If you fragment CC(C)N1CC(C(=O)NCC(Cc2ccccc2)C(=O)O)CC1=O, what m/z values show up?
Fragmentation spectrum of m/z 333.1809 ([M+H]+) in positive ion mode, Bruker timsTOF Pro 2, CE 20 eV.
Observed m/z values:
MODERATE (5-30%): 72.082, 129.067, 244.098, 262.108, 273.124
INTENSE (30-100%): 145.066, 315.171, 333.182
CCS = 177.3
